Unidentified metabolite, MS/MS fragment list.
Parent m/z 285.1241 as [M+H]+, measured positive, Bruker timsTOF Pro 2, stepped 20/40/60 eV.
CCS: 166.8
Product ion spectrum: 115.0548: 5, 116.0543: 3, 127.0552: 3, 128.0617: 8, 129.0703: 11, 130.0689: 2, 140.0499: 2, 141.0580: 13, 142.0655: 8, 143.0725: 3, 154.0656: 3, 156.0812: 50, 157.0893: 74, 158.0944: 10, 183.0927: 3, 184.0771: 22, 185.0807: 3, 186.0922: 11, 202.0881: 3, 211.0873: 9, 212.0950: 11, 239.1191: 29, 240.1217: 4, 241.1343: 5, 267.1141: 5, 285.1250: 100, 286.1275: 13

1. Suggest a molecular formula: C16H16N2O3
2. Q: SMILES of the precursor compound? Cc1ccc2cc(C(=O)NC3(C(=O)O)CC3)c(C)nc2c1
